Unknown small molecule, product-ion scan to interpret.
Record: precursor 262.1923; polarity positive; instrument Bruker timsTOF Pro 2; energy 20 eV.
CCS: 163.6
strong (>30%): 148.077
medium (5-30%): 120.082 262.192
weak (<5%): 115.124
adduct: [M+H]+
neutral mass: 261.1841
precursor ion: C15H24N3O+
fragments: 148.077 C9H10NO+, 120.082 C8H10N+
formula: C15H23N3O
rdbe: 6
groups: amide; secondary amine; pyridine; piperazine
smiles: CC1CN(C(=O)CCCc2ccccn2)CC(C)N1
